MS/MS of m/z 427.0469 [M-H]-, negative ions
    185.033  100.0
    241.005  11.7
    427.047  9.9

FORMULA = C18H10F6N4S
GROUPS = aniline nitrogen, benzene ring, pyridine, imidazole, thiazole, trifluoromethyl
NAME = Antitumor Compound 1
SMILES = FC(F)(F)c1ccc(Nc2nc(-c3c(C(F)(F)F)nc4ccccn34)cs2)cc1
INSTRUMENT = Orbitrap ID-X
COLLISION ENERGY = NCE 45
